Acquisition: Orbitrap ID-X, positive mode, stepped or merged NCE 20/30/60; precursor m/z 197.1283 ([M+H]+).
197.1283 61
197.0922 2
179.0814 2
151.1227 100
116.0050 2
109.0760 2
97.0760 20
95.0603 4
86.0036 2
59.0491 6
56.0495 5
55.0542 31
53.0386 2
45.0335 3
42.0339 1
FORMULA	C10H16N2O2
SMILES	Cc1cc(C)n(C(C(=O)O)C(C)C)n1
